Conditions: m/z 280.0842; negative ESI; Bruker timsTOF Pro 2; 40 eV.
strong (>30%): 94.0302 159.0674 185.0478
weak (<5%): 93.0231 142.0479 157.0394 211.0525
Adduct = [M-H]-
Formula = C14H11N5O2
Smiles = O=C(Nc1cccc(-c2nnc[nH]2)c1)c1ccc(O)nc1
